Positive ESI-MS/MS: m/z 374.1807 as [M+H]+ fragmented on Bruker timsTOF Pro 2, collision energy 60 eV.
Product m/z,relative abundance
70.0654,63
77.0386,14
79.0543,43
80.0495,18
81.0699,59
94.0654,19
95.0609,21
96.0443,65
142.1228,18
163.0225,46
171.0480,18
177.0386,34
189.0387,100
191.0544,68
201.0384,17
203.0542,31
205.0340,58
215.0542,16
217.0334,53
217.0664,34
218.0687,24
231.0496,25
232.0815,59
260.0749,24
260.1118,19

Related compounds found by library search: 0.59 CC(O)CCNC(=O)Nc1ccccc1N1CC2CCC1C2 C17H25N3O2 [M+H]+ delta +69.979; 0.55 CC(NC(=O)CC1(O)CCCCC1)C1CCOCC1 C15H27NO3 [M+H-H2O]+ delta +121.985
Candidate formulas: C16H22F3N5O2 (+2.3 ppm), C18H29ClFN3S (-5.5 ppm), C16H28N3O5P (-8.7 ppm), C18H25F2NO5 (+9.0 ppm); 66 CHNOPSFCl formulas within 10 ppm
Formula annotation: C16H22F3N5O2
Substructures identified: tertiary amine, pyrimidine, trifluoromethyl
Structure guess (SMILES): CCOc1cc(CN(C)CC2CCCCO2)nc2nc(C(F)(F)F)nn12
